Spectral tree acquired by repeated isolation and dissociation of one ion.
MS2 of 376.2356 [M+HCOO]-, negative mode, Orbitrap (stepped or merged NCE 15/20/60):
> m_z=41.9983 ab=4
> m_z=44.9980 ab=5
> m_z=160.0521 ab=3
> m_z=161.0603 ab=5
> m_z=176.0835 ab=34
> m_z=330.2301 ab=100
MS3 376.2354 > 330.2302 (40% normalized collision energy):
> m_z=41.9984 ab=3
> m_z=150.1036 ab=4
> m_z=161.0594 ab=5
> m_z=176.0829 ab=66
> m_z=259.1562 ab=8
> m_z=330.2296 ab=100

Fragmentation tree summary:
C19H30N5O3- -(CH2O2)-> C18H28N5O-
formula	C18H29N5O
smiles	CC(C)(C)c1ncc(NC(=O)N2CCCC(N3CCCC3)C2)cn1
